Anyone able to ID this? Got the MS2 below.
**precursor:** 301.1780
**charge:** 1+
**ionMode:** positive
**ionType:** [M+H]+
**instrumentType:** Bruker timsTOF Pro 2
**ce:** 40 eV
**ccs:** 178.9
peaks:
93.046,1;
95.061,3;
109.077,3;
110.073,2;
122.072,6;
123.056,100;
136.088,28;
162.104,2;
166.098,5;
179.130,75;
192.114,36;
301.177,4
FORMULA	C15H20N6O
SMILES	CCc1cc(C(=O)N2CCN(c3ccnc(C)n3)CC2)[nH]n1
